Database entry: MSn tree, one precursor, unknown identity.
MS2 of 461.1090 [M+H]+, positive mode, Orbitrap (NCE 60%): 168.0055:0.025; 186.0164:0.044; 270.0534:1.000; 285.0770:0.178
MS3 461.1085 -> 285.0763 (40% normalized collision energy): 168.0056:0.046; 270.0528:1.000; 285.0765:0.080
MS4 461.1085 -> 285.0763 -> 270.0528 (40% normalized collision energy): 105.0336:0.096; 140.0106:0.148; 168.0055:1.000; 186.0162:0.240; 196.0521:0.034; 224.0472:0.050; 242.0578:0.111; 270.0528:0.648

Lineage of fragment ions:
C22H21O11+ -(C6H8O6)-> C16H13O5+ -(CH3)-> C15H10O5+
Write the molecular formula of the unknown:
C22H20O11
Identify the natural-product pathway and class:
Shikimates and Phenylpropanoids / Flavonoids / Flavones
Structural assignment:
COc1c(OC2OC(C(=O)O)C(O)C(O)C2O)cc2oc(-c3ccccc3)cc(=O)c2c1O
Structure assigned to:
oroxylin A glucuronide
Which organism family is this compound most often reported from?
Lamiaceae
